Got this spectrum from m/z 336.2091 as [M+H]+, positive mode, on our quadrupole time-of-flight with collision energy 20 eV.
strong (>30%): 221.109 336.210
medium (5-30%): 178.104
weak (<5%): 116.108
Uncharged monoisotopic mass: 335.2009. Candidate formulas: C16H31FNO3P (-2.2 ppm), C18H26FN3O2 (+2.7 ppm), C17H34ClNOS (-9.4 ppm); 21 CHNOPSFCl formulas within 10 ppm. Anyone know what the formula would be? C18H26FN3O2. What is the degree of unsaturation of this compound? 7. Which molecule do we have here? 1-[1-(2-fluorophenyl)piperidin-3-yl]-3-methyl-3-[(oxolan-3-yl)methyl]urea. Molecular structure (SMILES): CN(CC1CCOC1)C(=O)NC1CCCN(c2ccccc2F)C1.
